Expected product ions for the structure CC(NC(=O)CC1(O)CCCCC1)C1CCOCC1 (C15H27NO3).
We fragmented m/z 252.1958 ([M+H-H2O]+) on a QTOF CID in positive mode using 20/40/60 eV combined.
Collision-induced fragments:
>30%: [95.0862 [C7H11+], 252.1956 [C15H26NO2+], 113.0968 [C7H13O+], 130.1232 [C7H16NO+]]
5-30%: [81.0702 [C6H9+], 97.1017 [C7H13+], 140.1075 [C8H14NO+]]
Ion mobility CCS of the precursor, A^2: 161.1
